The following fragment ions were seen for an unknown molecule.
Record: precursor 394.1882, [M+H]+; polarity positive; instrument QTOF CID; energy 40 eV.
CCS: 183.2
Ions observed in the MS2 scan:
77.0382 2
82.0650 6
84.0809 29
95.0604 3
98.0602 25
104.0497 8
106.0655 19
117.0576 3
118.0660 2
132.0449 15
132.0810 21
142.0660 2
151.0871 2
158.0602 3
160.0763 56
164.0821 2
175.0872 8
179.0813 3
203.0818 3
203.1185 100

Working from [M+H]+: M = 394.1882 - 1.0073 = 393.1809 Da.
Elemental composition C21H23N5O3 (+2.1 ppm, RDBE 13), picked from 82 formulas within 10 ppm.
The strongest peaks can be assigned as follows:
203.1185 C12H15N2O+, loss of C9H9N3O2
160.0763 C10H10NO+, loss of C11H14N4O2
132.0810 C9H10N+, loss of C12H14N4O3
132.0449 C8H6NO+, loss of C13H18N4O2
106.0655 C7H8N+, loss of C14H16N4O3
98.0602 C5H8NO+, loss of C16H16N4O2
84.0809 C5H10N+, loss of C16H14N4O3
Best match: N-ethyl-5-[(4-methyl-1H-pyrazol-1-yl)methyl]-N-(2-oxo-1-phenylpyrrolidin-3-yl)-1,2-oxazole-3-carboxamide (C21H23N5O3), SMILES CCN(C(=O)c1cc(Cn2cc(C)cn2)on1)C1CCN(c2ccccc2)C1=O
